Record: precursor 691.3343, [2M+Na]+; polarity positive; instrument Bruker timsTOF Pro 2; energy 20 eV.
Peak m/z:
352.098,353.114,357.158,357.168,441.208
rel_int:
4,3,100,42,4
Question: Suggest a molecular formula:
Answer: C18H26N2O2S
